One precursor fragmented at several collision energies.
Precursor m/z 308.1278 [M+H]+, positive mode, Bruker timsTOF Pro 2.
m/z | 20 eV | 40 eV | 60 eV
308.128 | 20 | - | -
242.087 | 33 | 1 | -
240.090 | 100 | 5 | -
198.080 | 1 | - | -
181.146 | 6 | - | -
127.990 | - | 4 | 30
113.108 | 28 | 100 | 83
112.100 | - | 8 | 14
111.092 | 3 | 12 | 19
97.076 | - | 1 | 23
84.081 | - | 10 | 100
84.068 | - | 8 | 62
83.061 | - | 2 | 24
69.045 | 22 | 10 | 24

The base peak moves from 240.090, C11H15ClN3O+, at the lowest energy to 84.081, C5H10N+, at the highest.
Annotate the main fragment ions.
240.090 C11H15ClN3O+, 127.990 C5H3ClNO+, 113.108 C6H13N2+, 112.100 C6H12N2+, 111.092 C6H11N2+, 97.076 C5H9N2+, 84.081 C5H10N+, 84.068 C4H8N2+
What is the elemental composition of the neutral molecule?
C14H18ClN5O
Enter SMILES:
CCN1CCN(C(=O)c2cc(Cl)c[nH]2)CC1c1ncc[nH]1
